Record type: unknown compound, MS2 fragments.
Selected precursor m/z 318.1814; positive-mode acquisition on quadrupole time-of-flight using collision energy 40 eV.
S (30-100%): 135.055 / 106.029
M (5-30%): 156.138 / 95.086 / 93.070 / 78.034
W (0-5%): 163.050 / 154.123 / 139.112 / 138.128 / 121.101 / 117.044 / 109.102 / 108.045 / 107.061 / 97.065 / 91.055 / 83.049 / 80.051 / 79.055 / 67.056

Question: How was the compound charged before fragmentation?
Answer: [M+H]+
Question: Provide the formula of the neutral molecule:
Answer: C17H23N3O3
Question: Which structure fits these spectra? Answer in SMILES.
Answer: O=C(NCC(=O)N1CCCC1C1CCOCC1)c1cccnc1
